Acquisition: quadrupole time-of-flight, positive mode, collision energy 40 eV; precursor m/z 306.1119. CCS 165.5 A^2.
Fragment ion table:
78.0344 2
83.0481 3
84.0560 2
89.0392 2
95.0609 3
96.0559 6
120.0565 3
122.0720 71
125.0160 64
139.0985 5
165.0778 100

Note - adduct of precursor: [M+H]+. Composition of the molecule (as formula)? C14H16ClN5O. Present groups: urea; benzene ring; aryl chloride. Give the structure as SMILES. O=C(NCc1cccc(Cl)c1)NC1CCc2ncnn2C1.
